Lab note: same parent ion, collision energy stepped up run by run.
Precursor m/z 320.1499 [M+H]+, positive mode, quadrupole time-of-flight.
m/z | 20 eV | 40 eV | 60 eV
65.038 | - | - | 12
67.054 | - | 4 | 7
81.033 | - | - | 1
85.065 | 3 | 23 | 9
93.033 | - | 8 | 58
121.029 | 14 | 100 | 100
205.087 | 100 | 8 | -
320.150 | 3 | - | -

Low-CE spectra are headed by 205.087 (C12H13O3+); high-CE spectra are headed by 121.029 (C7H5O2+).
Annotate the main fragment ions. 205.087 C12H13O3+, 121.029 C7H5O2+, 93.033 C6H5O+, 85.065 C5H9O+, 65.038 C5H5+
Determine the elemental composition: C17H21NO5
Structure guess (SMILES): O=C(O)C1CCCN1C(=O)c1ccc(OCC2CCCO2)cc1
Title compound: (2R)-1-{4-[(oxolan-2-yl)methoxy]benzoyl}pyrrolidine-2-carboxylic acid
